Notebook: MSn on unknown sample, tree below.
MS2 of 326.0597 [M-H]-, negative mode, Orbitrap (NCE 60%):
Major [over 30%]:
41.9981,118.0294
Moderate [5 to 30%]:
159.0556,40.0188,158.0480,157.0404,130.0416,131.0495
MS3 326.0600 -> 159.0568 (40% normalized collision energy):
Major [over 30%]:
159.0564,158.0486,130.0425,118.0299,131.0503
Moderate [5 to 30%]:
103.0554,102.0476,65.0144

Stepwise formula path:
C16H12N3O3S- -(C7H5NO2S)-> C9H7N2O-
Anyone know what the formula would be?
C16H13N3O3S
Structure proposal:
O=C(NCc1ccsc1)c1cc(-c2ccc3c(c2)OCO3)n[nH]1
